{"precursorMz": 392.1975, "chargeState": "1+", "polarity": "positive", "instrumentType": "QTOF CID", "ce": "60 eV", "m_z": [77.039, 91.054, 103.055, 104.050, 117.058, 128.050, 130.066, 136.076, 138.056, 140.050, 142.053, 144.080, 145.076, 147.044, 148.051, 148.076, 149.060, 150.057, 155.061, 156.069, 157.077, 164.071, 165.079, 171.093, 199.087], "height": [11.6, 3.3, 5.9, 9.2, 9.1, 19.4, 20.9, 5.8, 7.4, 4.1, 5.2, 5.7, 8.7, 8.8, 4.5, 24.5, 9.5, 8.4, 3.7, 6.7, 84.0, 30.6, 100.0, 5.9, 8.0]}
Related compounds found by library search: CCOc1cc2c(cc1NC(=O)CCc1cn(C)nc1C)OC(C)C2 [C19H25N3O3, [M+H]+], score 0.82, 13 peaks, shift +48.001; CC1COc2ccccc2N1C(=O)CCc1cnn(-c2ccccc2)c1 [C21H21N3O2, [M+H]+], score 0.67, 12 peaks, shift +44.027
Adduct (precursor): [M+H]+
Elemental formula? C23H25N3O3
Which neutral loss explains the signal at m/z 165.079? C14H15N2O
Any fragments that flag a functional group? 77.039 = phenyl
Functional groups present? amide, benzene ring, pyrazole
2D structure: CCOc1cc2c(cc1NC(=O)CCc1cnn(-c3ccccc3)c1)OC(C)C2
Identity: N-(5-ethoxy-2-methyl-2,3-dihydro-1-benzofuran-6-yl)-3-(1-phenyl-1H-pyrazol-4-yl)propanamide
